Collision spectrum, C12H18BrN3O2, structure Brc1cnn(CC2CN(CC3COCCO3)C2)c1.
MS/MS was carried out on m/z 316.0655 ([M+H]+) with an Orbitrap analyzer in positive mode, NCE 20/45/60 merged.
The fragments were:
+++ above 30% of base peak: 44.0493 / 316.0655 | ++ 5-30%: 141.1383 / 201.0018 | + below 5%: 57.0695 / 70.0647 / 99.0438 / 130.0858
